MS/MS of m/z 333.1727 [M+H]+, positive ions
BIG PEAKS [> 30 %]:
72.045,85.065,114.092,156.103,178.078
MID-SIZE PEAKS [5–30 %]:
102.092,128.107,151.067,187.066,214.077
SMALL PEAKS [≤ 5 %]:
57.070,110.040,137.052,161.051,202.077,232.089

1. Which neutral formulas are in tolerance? C10H21FN10S (-0.4 ppm), C9H23ClF2N8O (+0.8 ppm), C17H21FN4O2 (+1.7 ppm); 42 CHNOPSFCl formulas within 10 ppm
2. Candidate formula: C17H21FN4O2
3. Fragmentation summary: 178.078 C9H9FN3+; 156.103 C8H14NO2+; 114.092 C6H12NO+
4. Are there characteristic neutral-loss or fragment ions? 57.070 = butyl cation
5. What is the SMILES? CC(C)(C)C(=O)NCCC(=O)Nc1cc(F)ccc1-n1cccn1
6. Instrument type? Bruker timsTOF Pro 2
7. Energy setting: 40 eV
8. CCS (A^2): 179.5
